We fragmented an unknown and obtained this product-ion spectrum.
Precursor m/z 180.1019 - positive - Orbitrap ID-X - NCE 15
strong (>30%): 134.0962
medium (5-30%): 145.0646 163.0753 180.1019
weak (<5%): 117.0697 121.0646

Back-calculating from [M+H]+, 180.1019 - 1.0073 yields a neutral mass of 179.0946 Da.
Only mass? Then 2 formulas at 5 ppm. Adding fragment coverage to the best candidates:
C10H13NO2 0.0 ppm, 87%
C5H14ClN5 +4.7 ppm, 0%
Discriminating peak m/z 134.0962: C10H13NO2 explains as C9H12N+; C5H14ClN5 has no candidate.
The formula C10H13NO2 best accounts for the observed fragments, at 0.0 ppm and RDBE 5.
Fragment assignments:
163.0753 C10H11O2+, loss of ammonia (H3N)
145.0646 C10H9O+, loss of H5NO
134.0962 C9H12N+, loss of formic acid (or H2O + CO) (CH2O2)
121.0646 C8H9O+, loss of C2H5NO
117.0697 C9H9+, loss of CH5NO2
Correct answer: Cc1ccccc1CC(N)C(=O)O with formula C10H13NO2
